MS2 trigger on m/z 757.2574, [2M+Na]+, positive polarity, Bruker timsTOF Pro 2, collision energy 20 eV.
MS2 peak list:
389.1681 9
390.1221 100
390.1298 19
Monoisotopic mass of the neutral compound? 367.1332. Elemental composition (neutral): C20H18FN3O3.
